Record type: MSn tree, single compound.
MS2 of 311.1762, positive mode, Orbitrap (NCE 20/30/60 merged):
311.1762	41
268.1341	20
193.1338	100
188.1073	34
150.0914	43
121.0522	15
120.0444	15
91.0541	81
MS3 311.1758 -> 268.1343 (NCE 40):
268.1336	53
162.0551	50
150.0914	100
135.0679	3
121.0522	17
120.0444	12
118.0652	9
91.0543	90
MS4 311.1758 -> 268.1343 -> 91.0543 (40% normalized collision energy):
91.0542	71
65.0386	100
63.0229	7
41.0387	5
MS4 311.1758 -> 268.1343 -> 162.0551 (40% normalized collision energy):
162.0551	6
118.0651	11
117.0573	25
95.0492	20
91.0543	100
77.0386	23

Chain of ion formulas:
C19H23N2O2+ -(C2H5N)-> C17H18NO2+ -(C10H11NO2)-> C7H7+
Note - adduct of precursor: [M+H]+. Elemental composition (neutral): C19H22N2O2. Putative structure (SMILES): COc1ccccc1N1CCN(C(=O)Cc2ccccc2)CC1. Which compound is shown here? PTGR2-IN-1.
